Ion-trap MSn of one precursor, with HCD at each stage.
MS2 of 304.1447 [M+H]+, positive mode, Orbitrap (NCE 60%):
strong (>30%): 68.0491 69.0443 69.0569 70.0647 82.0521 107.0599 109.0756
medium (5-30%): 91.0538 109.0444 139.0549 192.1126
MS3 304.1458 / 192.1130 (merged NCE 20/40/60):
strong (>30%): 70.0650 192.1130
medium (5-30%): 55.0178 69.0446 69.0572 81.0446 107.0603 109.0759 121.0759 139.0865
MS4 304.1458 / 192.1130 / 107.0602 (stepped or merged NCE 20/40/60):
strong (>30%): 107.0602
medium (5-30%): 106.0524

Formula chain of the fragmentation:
C16H19FN3O2+, minus C6H5FO gives C10H14N3O+, minus C4H7NO gives C6H7N2+
Formula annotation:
C16H18FN3O2
Molecular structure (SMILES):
CC(Oc1ccccc1F)C(=O)N1CC(Cn2ccnc2)C1
Chemical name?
2-(2-fluorophenoxy)-1-{3-[(1H-imidazol-1-yl)methyl]azetidin-1-yl}propan-1-one
